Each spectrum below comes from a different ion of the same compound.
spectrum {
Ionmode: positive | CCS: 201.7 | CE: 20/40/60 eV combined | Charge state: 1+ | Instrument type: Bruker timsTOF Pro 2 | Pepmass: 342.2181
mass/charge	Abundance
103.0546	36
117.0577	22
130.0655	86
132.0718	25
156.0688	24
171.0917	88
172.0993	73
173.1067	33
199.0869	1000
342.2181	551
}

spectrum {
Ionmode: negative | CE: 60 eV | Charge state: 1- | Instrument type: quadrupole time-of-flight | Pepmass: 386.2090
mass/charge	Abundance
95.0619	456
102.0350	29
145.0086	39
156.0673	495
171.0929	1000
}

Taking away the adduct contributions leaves 341.2108 from 342.2181 as [M+H]+; 341.2108 from 386.2090 as [M+HCOO]-.
- Which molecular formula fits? C20H27N3O2
- Base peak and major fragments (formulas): from the [M+HCOO]- precursor, 171.0929 C11H11N2-, 95.0619 C5H7N2-
- Putative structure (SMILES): O1C(C)CC(CNC(=O)c2ccc(-n3nc(C)cc3C)cc2)CC1C
